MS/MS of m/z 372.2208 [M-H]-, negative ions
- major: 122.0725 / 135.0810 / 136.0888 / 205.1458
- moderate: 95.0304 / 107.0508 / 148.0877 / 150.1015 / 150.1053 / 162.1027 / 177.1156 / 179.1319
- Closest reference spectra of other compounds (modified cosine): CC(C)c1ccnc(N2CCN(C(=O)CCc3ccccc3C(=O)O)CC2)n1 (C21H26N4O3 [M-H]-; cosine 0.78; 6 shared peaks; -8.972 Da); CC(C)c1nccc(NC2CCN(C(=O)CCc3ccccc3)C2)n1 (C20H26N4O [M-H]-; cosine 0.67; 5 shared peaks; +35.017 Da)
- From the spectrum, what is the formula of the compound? C20H28FN5O
- Write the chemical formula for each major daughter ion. 205.1458 C11H17N4-, 162.1027 C9H12N3-, 148.0877 C8H10N3-, 122.0725 C6H8N3-, 95.0304 C6H4F-
- Deduced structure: CCc1nc(C2CCN(C(C)C(=O)N(C)Cc3cccc(F)c3)CC2)n[nH]1
- Which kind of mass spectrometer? Bruker timsTOF Pro 2
- Energy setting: 60 eV
- CCS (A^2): 193.3
